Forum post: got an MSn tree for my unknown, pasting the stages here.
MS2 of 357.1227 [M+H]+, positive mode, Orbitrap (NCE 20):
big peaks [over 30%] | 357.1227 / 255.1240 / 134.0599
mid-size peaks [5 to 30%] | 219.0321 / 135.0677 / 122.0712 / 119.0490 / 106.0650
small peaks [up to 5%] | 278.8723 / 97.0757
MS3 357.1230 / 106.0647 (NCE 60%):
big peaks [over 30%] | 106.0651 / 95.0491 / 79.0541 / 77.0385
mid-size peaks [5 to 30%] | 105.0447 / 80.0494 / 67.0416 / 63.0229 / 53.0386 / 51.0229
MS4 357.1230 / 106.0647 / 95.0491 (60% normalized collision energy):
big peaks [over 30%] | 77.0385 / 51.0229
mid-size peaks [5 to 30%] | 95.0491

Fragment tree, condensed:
C17H18ClN6O+, minus C10H10ClN5O gives C7H8N+
Proposed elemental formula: C17H17ClN6O. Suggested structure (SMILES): Cc1nn(C)cc1C=NNC(=O)c1ccc(Cn2cc(Cl)cn2)cc1.
